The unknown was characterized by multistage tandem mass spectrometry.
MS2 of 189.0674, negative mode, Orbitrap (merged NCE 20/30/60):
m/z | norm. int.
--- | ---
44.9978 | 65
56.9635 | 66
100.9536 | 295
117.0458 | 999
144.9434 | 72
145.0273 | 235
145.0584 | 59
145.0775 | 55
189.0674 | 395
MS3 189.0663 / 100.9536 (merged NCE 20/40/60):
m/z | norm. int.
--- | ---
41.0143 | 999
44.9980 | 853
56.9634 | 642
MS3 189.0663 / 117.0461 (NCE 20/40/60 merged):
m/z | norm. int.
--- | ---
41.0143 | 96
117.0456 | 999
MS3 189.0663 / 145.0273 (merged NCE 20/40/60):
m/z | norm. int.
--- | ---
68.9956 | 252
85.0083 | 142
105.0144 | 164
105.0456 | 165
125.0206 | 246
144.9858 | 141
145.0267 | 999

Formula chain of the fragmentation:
C10H9N2O2-, minus C3H4O2 gives C7H5N2-
adduct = [M-H]-
formula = C10H10N2O2
smiles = CC(C(=O)O)n1cnc2ccccc21
name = 2-(1H-benzimidazol-1-yl)propanoic acid
